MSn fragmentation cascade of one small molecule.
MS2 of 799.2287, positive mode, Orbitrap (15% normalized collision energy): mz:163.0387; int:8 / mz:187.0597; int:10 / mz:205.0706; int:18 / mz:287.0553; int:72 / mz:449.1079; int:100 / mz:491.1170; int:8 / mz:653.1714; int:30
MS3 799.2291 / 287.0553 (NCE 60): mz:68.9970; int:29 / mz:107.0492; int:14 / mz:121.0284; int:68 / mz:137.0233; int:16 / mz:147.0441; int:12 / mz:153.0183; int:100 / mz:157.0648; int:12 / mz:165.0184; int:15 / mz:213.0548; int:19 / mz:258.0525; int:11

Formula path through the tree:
C35H43O21+, minus C20H32O15 gives C15H11O6+
Question: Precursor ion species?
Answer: [M+H]+
Question: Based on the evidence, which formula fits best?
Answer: C35H42O21
Question: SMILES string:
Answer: CC(=O)OCC1OC(Oc2c(-c3ccc(O)cc3)oc3cc(OC4OC(CO)C(O)C(O)C4O)cc(O)c3c2=O)C(OC2OC(C)C(O)C(O)C2O)C(O)C1O
